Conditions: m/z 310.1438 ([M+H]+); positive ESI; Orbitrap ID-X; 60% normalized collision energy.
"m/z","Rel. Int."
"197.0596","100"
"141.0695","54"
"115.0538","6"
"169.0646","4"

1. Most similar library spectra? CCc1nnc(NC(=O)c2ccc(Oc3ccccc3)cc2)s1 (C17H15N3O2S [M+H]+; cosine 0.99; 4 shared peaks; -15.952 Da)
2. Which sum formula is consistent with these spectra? C19H19NO3
3. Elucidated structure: O=C(c1ccc(Oc2ccccc2)cc1)N1C2CCC1COC2
